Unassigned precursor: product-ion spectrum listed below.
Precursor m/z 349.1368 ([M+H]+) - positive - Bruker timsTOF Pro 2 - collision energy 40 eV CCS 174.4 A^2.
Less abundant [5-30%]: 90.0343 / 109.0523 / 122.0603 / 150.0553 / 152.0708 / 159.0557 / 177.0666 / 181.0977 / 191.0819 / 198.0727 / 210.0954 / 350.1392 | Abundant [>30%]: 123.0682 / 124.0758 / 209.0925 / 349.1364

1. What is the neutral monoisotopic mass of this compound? 348.1285
2. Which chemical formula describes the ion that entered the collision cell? C18H19F2N2O3+
3. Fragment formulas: 209.0925 C10H13N2O3+; 124.0758 C7H10NO+; 123.0682 C7H9NO+
4. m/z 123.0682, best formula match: C7H9NO+
5. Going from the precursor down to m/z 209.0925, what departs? C8H6F2
6. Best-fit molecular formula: C18H18F2N2O3
7. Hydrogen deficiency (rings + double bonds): 10
8. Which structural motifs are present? amide; alcohol; methoxy; benzene ring; pyridine; pyrrolidine; aryl fluoride
9. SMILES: COc1cc(C(=O)N2CC(O)CC2c2cc(F)ccc2F)cc(C)n1
